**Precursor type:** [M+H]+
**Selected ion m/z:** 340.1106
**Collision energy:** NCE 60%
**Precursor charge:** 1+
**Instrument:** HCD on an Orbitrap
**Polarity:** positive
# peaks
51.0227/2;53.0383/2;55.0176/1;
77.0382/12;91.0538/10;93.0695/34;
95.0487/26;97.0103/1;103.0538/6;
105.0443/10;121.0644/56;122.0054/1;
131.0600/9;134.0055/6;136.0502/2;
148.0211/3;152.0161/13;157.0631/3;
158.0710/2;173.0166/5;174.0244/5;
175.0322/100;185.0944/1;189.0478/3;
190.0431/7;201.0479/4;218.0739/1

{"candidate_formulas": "C15H21ClF3NS (-0.6 ppm), C20H18ClNO2 (+2.1 ppm), C18H17N3O2S (-2.4 ppm); 39 CHNOPSFCl formulas within 5 ppm", "formula": "C18H17N3O2S", "precursor_ion": "C18H18N3O2S+", "diagnostic_ions": "77.0382 = phenyl", "rdbe": "12", "groups": "amide, benzene ring, thiophene", "smiles": "CC(Oc1ccccc1)C(=O)NCc1nccnc1-c1ccsc1"}
